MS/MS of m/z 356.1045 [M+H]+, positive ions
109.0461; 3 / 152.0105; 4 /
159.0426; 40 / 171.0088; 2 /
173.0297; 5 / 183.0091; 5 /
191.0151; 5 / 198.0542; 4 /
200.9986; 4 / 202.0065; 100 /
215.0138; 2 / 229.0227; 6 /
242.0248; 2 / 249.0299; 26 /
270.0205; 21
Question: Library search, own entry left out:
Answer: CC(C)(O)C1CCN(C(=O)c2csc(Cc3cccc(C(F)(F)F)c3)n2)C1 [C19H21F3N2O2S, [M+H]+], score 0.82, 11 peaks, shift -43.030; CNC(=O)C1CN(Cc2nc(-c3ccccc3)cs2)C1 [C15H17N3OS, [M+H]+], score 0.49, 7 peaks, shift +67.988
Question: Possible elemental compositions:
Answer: C16H16F3N3OS (+1.7 ppm), C17H17F3NO2P (+6.5 ppm), C12H23Cl2N5OS (-7.9 ppm); 99 CHNOPSFCl formulas within 10 ppm
Question: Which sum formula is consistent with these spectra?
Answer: C16H16F3N3OS
Question: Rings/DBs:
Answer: 9
Question: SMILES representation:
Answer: O=C(c1csc(Cc2cccc(C(F)(F)F)c2)n1)N1CCNCC1
Question: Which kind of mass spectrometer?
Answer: Bruker timsTOF Pro 2
Question: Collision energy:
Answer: 60 eV
Question: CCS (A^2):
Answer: 171.5
